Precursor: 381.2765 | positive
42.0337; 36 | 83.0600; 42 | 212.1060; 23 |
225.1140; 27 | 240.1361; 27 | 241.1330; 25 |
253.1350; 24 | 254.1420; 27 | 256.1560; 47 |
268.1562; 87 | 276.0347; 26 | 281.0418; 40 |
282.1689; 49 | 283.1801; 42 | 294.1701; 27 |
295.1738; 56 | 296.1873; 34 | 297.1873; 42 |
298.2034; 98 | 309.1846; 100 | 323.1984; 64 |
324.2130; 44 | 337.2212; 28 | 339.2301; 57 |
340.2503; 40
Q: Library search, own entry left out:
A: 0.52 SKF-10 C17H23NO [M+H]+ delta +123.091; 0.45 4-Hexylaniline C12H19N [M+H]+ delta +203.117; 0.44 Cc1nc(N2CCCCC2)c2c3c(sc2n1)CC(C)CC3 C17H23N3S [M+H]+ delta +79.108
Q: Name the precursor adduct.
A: [M+H]+
Q: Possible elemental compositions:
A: C19H41O5P (+0.2 ppm), C19H41FN2S2 (-0.8 ppm), C22H32N6 (+1.0 ppm), C21H42ClFS (+3.3 ppm); 13 CHNOPSFCl formulas within 5 ppm
Q: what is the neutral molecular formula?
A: C22H32N6
Q: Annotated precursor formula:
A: C22H33N6+
Q: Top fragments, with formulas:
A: 339.2301 C19H27N6+, 323.1984 C18H23N6+, 268.1562 C15H18N5+
Q: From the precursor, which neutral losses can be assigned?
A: C3H6 (propene) to 339.2301
Q: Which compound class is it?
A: Organoheterocyclic compounds > Pyridines and derivatives > Pyrazolylpyridines
Q: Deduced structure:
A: CCCN(CCC)c1cc(C)nc2c(-c3cnc(N(C)C)cc3C)c(C)nn12
Q: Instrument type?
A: Orbitrap ID-X
Q: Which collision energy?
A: 60% (normalized)
